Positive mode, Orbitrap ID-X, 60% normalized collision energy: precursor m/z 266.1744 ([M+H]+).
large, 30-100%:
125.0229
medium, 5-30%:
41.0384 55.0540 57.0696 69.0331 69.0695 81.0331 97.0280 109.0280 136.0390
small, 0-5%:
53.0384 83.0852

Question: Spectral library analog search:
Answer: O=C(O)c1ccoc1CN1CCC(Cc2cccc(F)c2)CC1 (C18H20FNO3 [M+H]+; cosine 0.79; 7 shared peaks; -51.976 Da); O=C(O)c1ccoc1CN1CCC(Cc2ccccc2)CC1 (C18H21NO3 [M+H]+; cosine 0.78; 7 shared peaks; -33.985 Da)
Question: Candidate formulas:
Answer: C10H24ClN5O (+0.7 ppm), C15H23NO3 (-2.5 ppm), C8H20FN7O2 (+3.3 ppm); 5 CHNOPSFCl formulas within 5 ppm
Question: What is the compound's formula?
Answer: C15H23NO3
Question: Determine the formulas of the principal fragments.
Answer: 136.0390 C7H6NO2+; 125.0229 C6H5O3+; 109.0280 C6H5O2+; 97.0280 C5H5O2+; 81.0331 C5H5O+; 69.0695 C5H9+; 57.0696 C4H9+; 55.0540 C4H7+
Question: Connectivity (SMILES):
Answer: CC(C)(C)CC1CCCN1Cc1ccoc1C(=O)O
